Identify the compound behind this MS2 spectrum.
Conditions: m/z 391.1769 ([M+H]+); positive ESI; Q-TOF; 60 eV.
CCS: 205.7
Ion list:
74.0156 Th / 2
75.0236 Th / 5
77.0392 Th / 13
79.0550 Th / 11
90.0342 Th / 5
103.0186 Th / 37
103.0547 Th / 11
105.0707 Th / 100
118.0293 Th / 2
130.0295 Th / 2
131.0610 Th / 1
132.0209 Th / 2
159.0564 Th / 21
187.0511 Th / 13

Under [M+H]+, neutral M equals 391.1769 - 1.0073 = 390.1696 Da.
Formula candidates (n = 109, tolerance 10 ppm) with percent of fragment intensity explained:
C15H22N10OS -0.6 ppm, 100%
C22H22N4O3 +1.1 ppm, 100%
C19H23FN4O4 -1.8 ppm, 100%
C12H20F2N10O3 +2.1 ppm, 100%
Equal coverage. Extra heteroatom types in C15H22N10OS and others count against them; C22H22N4O3 stands (+1.1 ppm, RDBE 14).
Peak-by-peak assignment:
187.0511 C10H7N2O2+, loss of C12H16N2O
159.0564 C9H7N2O+, loss of C13H16N2O2
105.0707 C8H9+, loss of C14H14N4O3
103.0547 C8H7+, loss of C14H16N4O3
103.0186 C7H3O+, loss of C15H20N4O2
79.0550 C6H7+, loss of C16H16N4O3
77.0392 C6H5+, loss of C16H18N4O3; phenyl
So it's c1cc(C(=O)NC2CCN(Cc3ccc(C)cc3)C2=O)ccc1-c1nc(C)no1, which fits C22H22N4O3.
Stereochemistry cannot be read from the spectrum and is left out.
